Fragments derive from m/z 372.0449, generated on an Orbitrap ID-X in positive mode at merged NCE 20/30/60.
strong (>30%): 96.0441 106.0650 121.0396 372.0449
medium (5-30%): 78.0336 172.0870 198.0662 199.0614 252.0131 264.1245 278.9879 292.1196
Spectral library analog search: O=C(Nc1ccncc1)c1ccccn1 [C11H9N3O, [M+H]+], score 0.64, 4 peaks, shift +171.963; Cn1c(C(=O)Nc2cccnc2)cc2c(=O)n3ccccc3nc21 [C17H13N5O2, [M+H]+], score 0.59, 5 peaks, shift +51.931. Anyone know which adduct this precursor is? [M+H]+. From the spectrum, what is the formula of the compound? C16H14BrN5O. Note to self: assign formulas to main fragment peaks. 292.1196 C16H14N5O+, 278.9879 C10H8BrN4O+, 106.0650 C7H8N+. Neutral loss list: BrH (hydrogen bromide) to 292.1196. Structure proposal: c1ccnc(-n2ncc(NCCc3ccccn3)c(Br)c2=O)c1.
